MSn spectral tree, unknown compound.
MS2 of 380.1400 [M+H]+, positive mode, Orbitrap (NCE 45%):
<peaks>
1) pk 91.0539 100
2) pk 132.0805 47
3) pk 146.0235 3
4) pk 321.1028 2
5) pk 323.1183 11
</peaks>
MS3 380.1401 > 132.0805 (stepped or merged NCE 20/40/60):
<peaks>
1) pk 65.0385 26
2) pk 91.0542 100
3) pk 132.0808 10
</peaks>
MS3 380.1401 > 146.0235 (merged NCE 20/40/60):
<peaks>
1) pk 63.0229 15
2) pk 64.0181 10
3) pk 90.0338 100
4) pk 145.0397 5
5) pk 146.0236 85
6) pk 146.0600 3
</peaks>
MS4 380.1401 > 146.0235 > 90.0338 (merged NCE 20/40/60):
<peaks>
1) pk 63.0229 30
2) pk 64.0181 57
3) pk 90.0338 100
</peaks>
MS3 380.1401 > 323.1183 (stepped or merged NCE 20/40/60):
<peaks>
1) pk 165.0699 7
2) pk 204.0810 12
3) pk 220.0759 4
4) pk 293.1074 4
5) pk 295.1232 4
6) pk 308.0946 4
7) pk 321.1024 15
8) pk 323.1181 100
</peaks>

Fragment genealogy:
C24H18N3O2+ -(C15H8N2O2)-> C9H10N+
C24H18N3O2+ -(C2H3NO)-> C22H15N2O+
Formula	C24H17N3O2
Class	Pyrimidodiazepines
Name	Benzomalvin B
Smiles	CN1C(=O)c2ccccc2-n2c(nc3ccccc3c2=O)C1=Cc1ccccc1
Main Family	Trichocomaceae
